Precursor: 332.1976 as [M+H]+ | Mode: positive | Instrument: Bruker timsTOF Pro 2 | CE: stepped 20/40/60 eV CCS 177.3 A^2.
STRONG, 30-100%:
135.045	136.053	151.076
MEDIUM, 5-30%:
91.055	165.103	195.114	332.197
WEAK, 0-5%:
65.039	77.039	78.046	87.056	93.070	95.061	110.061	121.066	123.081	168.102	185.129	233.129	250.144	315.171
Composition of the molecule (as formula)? C18H25N3O3. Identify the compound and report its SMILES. COc1cccc(CNC2CCCOC2c2cnn(C)c2)c1OC. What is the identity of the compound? (2R,3S)-N-[(2,3-dimethoxyphenyl)methyl]-2-(1-methyl-1H-pyrazol-4-yl)oxan-3-amine.
